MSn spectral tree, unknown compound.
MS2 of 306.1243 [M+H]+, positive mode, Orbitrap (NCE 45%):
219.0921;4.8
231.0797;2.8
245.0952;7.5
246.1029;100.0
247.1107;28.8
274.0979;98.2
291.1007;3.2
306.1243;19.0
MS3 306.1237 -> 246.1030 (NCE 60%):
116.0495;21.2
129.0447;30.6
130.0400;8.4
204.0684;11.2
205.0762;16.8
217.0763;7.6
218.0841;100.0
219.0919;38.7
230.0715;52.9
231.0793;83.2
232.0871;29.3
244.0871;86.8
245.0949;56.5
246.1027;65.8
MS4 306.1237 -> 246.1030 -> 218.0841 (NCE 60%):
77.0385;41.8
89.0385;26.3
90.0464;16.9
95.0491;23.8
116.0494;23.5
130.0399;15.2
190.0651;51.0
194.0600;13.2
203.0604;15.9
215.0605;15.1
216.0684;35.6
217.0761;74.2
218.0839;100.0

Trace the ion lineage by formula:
C18H16N3O2+ -(C2H4O2)-> C16H12N3+ -(CH2N)-> C15H10N2+
{"formula": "C18H15N3O2", "smiles": "COC(=O)c1c(-c2ccccc2)nc2n(C)c3ccccc3n12"}
